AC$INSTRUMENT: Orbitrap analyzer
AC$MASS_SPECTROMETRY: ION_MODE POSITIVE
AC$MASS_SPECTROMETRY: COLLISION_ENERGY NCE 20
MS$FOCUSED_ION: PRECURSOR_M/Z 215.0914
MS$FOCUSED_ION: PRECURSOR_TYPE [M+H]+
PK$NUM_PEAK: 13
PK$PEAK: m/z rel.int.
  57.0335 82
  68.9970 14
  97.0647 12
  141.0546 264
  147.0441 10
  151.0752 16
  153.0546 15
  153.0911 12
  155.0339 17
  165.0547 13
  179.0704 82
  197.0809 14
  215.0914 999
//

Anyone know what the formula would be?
C10H14O5
Best-matching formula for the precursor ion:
C10H15O5+
Which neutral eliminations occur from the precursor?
H4O2 (two waters) to 179.0704
What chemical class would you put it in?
Pyrans / Pyranones and derivatives
Structure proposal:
CCC(O)c1oc(=O)cc(OC)c1CO
What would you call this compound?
(-)-annularin C
Genus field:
Annulusmagnus
